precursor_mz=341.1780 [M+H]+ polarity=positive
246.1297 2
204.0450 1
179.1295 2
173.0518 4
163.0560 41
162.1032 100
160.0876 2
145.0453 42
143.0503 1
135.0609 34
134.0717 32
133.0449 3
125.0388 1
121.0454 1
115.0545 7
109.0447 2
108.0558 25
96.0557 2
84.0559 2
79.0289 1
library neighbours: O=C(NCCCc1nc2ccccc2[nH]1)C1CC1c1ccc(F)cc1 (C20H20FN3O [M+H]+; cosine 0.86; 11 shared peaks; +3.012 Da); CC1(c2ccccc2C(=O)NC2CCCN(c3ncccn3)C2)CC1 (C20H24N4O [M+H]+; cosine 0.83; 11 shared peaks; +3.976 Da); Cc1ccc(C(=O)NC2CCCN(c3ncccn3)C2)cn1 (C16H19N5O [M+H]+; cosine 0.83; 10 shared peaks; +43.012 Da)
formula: C19H21FN4O
fragments: 163.0560 C10H8FO+, 145.0453 C10H6F+, 135.0609 C9H8F+, 134.0717 C7H8N3+, 108.0558 C5H6N3+
diagnostic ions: 109.0447 = fluorobenzyl
smiles: O=C(NC1CCCN(c2ncccn2)C1)C1CC1c1ccc(F)cc1
instrument: Bruker timsTOF Pro 2
collision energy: 40 eV
ccs: 184.6
